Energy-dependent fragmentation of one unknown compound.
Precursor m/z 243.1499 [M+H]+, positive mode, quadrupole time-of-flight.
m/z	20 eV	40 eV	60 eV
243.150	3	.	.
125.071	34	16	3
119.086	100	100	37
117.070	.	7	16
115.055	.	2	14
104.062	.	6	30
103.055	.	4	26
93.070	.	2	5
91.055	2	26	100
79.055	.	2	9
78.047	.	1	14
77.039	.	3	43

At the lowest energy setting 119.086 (C9H11+) is the base peak; at the highest, 91.055 (C7H7+) is.
Fragments	125.071 C6H9N2O+, 119.086 C9H11+, 117.070 C9H9+, 104.062 C8H8+, 103.055 C8H7+, 91.055 C7H7+, 77.039 C6H5+
Formula	C15H18N2O
Smiles	Cc1ccc(Cn2cnc(C)c(C)c2=O)cc1C
